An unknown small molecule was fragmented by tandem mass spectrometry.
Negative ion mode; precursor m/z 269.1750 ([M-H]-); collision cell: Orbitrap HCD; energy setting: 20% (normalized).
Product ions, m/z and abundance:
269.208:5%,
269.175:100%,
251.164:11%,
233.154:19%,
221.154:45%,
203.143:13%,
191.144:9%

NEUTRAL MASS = 270.1831
PRECURSOR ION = C15H25O4-
FRAGMENTS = 233.154 C15H21O2-, 221.154 C14H21O2-, 203.143 C14H19O-
FORMULA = C15H26O4
RDBE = 3
SMILES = CC1(C)CCCC2(C)C1C(O)C=C(CO)C2(O)CO
NAME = 12-Hydroxy-6-epi-albrassitriol
